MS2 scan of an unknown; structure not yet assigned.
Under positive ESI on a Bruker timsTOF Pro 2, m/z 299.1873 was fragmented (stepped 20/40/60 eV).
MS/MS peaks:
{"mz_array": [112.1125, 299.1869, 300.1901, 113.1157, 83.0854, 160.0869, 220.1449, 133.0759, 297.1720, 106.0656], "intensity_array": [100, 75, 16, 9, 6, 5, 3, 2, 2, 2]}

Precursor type [M+H]+; M(neutral) = 299.1873 - 1.0073 = 298.1800 Da.
10 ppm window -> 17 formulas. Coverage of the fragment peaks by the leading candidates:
C14H23FN4O2 -1.6 ppm, 79%
C17H22N4O +2.2 ppm, 83%
C12H22F4N4 +6.6 ppm, 77%
C10H19FN10 +7.4 ppm, 79%
C14H26N4OS -9.1 ppm, 78%
Fragment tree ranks C17H22N4O first (+2.2 ppm, RDBE 9).
Top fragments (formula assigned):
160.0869 C9H10N3+, loss of C8H13NO
112.1125 C7H14N+, loss of C10H9N3O
83.0854 C6H11+, loss of C11H12N4O
Compound: CC1CCC(C)N1CC(=O)Nc1c[nH]nc1-c1ccccc1; Formula: C17H22N4O
